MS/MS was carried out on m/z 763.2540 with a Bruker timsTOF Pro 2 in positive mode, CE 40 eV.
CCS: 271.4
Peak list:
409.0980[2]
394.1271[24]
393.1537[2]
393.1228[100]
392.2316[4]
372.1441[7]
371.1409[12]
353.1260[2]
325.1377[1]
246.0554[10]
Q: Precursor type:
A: [2M+Na]+
Q: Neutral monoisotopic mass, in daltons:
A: 370.1329
Q: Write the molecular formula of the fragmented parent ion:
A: C40H38F2N4NaO8+
Q: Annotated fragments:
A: 246.0554 C16H8NO2+
Q: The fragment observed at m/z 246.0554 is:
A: C16H8NO2+
Q: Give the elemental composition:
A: C20H19FN2O4
Q: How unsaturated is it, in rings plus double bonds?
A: 12
Q: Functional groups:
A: carboxylic acid; amide; lactam; benzene ring; aryl fluoride
Q: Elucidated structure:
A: O=C(NC(Cc1ccccc1)C(=O)O)c1cc(N2CCCC2=O)ccc1F
Q: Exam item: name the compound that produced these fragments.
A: 2-{[2-fluoro-5-(2-oxopyrrolidin-1-yl)phenyl]formamido}-3-phenylpropanoic acid
